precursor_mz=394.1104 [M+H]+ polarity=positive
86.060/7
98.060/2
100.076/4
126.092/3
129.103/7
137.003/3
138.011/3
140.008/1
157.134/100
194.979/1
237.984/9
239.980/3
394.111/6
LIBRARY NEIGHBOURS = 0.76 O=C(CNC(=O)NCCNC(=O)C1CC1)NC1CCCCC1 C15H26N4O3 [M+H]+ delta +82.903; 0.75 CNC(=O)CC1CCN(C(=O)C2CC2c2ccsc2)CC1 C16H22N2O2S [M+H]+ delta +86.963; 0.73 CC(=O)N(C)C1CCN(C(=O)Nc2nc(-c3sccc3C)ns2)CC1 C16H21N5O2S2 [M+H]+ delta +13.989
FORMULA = C17H20ClN5O2S
FRAGMENTS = 237.984 C9H5ClN3OS+; 157.134 C8H17N2O+; 129.103 C6H13N2O+
SMILES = n1nc(NC(=O)N(C)C2CCN3CCOC2C3)sc1-c1cccc(Cl)c1
NAME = 3-[5-(3-chlorophenyl)-1,3,4-thiadiazol-2-yl]-1-methyl-1-{4-oxa-1-azabicyclo[3.3.1]nonan-6-yl}urea
INSTRUMENT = Bruker timsTOF Pro 2
COLLISION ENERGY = stepped 20/40/60 eV
CCS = 205.2
